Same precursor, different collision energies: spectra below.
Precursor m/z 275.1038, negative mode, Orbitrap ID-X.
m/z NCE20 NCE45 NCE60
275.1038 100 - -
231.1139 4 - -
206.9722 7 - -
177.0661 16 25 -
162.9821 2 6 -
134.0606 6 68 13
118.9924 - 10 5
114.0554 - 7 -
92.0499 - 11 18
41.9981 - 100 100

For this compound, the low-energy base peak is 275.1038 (C14H15N2O4-) and the high-energy base peak is 41.9981 (CNO-).
Fragmented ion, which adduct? [M-H]-. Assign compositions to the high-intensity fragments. 177.0661 C9H9N2O2-; 134.0606 C8H8NO-; 92.0499 C6H6N-; 41.9981 CNO-. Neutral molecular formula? C14H16N2O4. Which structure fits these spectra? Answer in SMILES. CC(=O)Nc1ccc(C(=O)NCC2(C(=O)O)CC2)cc1.
